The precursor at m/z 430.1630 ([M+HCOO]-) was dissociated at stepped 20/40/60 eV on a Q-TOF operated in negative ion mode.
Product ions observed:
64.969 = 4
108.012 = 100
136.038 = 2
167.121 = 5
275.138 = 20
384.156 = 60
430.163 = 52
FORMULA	C15H26F3N3O3S
SMILES	O=S(=O)(C1CN(C(=O)NCC2CC(C)(C)C2)CC1C(F)(F)F)N(C)C
